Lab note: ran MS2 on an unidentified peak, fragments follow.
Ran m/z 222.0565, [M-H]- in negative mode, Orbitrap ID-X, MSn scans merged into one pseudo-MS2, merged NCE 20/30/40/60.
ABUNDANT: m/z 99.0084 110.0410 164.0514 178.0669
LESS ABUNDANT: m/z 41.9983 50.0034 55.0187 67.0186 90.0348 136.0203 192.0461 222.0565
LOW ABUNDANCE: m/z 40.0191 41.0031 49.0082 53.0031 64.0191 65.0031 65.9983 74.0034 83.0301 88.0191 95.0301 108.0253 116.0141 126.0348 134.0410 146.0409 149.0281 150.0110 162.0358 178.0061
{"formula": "C11H10FNO3", "smiles": "O=C(O)C1CC(=O)N(c2ccc(F)cc2)C1"}
